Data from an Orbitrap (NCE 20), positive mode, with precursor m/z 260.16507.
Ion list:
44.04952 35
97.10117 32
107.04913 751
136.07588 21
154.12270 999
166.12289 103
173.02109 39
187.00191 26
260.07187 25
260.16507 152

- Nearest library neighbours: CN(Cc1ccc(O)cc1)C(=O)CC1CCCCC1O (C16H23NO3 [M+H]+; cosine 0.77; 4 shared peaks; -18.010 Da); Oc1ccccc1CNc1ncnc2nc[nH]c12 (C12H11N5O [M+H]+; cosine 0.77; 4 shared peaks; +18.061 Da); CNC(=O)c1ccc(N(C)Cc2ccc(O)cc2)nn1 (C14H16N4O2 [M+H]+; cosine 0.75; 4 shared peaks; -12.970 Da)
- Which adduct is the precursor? [M+H-H2O]+
- Which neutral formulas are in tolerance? C9H23N7OS (-0.4 ppm), C16H23NO3 (+2.0 ppm), C13H24FNO4 (-2.1 ppm), C14H25F2NS (+2.8 ppm)
- Which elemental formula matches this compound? C16H23NO3
- Any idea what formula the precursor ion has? C16H22NO2+
- Structure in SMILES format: CN(Cc1ccc(O)cc1)C(=O)CC1(O)CCCCC1
